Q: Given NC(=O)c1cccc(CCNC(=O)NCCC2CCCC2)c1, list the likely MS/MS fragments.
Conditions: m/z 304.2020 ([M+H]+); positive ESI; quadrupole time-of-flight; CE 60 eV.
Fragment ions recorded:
'77.0392': 33 (C6H5+)
'79.0546': 7 (C6H7+)
'91.0550': 42 (C7H7+)
'95.0865': 6 (C7H11+)
'103.0547': 100 (C8H7+)
'105.0704': 24 (C8H9+)
'117.0573': 6 (C8H7N+)
'118.0656': 26 (C8H8N+)
'130.0664': 15 (C9H8N+)
'131.0494': 29 (C9H7O+)
'146.0603': 7 (C9H8NO+)
'148.0764': 5 (C9H10NO+)
CCS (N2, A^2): 171.9
